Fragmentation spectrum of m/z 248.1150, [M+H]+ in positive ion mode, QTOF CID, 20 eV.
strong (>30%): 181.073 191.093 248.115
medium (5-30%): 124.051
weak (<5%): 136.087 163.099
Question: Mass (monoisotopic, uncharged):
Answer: 247.1069
Question: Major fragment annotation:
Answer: 191.093 C9H11N4O+; 181.073 C7H9N4O2+
Question: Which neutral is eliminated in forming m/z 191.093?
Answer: C2H3NO
Question: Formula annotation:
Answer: C11H13N5O2
Question: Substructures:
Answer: nitrile, imidazole, pyrimidine
Question: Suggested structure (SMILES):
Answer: Cn1c(=O)c2c(ncn2CCCC#N)n(C)c1=O
Question: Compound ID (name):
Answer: 4-(1,3-dimethyl-2,6-dioxo-2,3,6,7-tetrahydro-1H-purin-7-yl)butanenitrile
